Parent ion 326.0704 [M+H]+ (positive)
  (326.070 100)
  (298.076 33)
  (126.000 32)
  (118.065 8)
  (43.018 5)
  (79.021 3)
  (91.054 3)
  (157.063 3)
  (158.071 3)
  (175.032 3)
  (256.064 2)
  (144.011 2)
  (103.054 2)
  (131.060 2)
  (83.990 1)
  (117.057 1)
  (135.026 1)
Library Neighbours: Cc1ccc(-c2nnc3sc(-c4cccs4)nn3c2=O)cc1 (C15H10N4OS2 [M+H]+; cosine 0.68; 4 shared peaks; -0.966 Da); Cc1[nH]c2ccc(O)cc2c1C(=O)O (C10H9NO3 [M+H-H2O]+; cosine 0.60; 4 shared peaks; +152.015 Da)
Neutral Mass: 325.0633
Formula: C15H11N5O2S
Smiles: c1(-c2cc(C)on2)nn2c(=O)c(-c3ccc(C)cc3)nnc2s1
Instrument: Orbitrap ID-X
Collision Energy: merged NCE 20/45/60
